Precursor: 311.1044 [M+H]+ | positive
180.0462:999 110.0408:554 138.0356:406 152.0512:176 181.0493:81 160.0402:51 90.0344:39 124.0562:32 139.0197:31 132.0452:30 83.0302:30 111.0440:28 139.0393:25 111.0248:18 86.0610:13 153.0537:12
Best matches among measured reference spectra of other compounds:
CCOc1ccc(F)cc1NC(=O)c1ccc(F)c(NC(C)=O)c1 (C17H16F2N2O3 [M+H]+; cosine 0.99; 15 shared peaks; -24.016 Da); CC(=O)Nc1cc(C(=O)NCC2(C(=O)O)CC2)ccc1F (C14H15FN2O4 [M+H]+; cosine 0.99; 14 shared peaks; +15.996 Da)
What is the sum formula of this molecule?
C14H15FN2O5
Annotation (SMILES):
c1(NC(C)=O)cc(C(=O)N2CCOCC2C(=O)O)ccc1F
Name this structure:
4-(3-acetamido-4-fluorobenzoyl)morpholine-3-carboxylic acid
MS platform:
Bruker timsTOF Pro 2
CE:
40 eV
CCS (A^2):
168.0
